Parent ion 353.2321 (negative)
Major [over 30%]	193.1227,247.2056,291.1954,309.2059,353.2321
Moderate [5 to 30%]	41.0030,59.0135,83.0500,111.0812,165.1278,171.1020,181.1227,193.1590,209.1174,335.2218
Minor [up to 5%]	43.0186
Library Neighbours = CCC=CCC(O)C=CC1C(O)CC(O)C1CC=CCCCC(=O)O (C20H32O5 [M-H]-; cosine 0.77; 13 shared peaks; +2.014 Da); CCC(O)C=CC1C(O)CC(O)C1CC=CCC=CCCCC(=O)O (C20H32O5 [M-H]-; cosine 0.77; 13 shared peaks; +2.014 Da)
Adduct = [M-H]-
Candidate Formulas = C15H35ClN4O3 (-1.1 ppm), C14H27FN10 (-2.9 ppm), C18H33F3O3 (+3.4 ppm), C20H34O5 (-3.5 ppm), C16H30F4N4 (-3.6 ppm); 12 CHNOPSFCl formulas within 5 ppm
Formula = C20H34O5
Fragments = 291.1954 C18H27O3-, 247.2056 C17H27O-, 193.1227 C12H17O2-
Smiles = CCCCCC(O)C=CC1C(O)CC(O)C1CC=CCCCC(=O)O
Name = (Z)-7-[(1R,3R,5S)-3,5-dihydroxy-2-[(E,3S)-3-hydroxyoct-1-enyl]cyclopentyl]hept-5-enoic acid
Reported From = Larix sibirica, Homo sapiens, among others
Instrument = Orbitrap ID-X, MSn scans merged into one pseudo-MS2
Collision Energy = merged NCE 20/30/40/60
